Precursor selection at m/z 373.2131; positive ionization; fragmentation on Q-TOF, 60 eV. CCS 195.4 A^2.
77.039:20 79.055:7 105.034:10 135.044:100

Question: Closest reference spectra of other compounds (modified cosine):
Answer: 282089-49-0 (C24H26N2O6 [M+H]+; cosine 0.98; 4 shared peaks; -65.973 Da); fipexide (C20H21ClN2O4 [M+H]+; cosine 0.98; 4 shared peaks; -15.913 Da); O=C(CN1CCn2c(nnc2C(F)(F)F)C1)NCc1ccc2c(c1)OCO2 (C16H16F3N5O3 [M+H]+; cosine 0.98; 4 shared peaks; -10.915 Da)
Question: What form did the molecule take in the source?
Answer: [M+H]+
Question: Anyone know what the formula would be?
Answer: C21H28N2O4
Question: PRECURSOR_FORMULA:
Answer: C21H29N2O4+
Question: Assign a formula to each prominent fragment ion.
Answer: 135.044 C8H7O2+, 105.034 C7H5O+, 79.055 C6H7+, 77.039 C6H5+
Question: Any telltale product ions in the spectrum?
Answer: 135.044 = methylenedioxybenzyl or methoxybenzoyl; 77.039 = phenyl
Question: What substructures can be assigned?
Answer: amide; lactam; benzene ring
Question: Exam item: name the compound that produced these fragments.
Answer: N-[(1,3-dioxaindan-5-yl)methyl]-N-cyclohexyl-1-methyl-2-oxopiperidine-4-carboxamide
Question: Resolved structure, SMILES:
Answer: N(Cc1ccc2c(c1)OCO2)(C(=O)C1CCN(C)C(=O)C1)C1CCCCC1
